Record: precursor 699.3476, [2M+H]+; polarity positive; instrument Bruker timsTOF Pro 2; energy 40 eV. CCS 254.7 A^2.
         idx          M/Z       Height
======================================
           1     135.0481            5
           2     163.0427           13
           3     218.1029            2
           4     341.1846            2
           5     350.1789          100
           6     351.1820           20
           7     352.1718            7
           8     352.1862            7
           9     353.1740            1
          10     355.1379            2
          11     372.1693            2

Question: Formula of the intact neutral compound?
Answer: C19H27NO3S
Question: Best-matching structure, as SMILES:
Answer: CC(C)(CS(C)(=O)=O)C(=O)N1CC(c2ccccc2)C2(CCC2)C1
